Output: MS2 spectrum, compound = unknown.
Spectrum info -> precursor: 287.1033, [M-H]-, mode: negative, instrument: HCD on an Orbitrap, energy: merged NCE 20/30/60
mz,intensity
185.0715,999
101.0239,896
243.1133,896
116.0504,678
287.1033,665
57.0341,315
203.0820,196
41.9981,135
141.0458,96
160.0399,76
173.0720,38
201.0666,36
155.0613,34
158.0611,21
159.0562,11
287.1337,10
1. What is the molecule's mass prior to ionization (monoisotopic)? 288.1110
2. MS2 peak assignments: 243.1133 C14H15N2O2-; 203.0820 C11H11N2O2-; 185.0715 C11H9N2O-; 141.0458 C9H5N2-; 116.0504 C8H6N-; 101.0239 C4H5O3-; 57.0341 C3H5O-; 41.9981 CNO-
3. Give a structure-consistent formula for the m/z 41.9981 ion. CNO-
4. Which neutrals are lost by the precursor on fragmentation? CO2 (carbon dioxide) to 243.1133
5. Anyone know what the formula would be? C15H16N2O4
6. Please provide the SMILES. O=C(O)CC1COCCN1C(=O)c1cccc2cc[nH]c12
